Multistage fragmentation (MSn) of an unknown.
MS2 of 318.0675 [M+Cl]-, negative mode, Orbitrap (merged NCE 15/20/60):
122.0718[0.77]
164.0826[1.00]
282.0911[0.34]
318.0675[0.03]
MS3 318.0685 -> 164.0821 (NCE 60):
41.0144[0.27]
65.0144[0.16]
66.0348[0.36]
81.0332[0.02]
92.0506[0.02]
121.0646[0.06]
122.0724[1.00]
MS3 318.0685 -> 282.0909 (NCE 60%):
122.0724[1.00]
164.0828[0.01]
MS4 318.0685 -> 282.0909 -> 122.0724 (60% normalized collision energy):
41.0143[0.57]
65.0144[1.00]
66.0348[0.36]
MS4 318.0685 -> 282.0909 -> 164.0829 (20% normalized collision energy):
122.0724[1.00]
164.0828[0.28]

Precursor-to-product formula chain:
C12H17ClN3O3S- -(C4H7ClO2S)-> C8H10N3O-
C12H17ClN3O3S- -(ClH)-> C12H16N3O3S- -(C6H8O3S)-> C6H8N3-
C12H17ClN3O3S- -(ClH)-> C12H16N3O3S- -(C4H6O2S)-> C8H10N3O-
- Anyone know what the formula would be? C12H17N3O3S
- Structure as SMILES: CC(=O)Nc1cc(C2CC2)nn1C1CCS(=O)(=O)C1
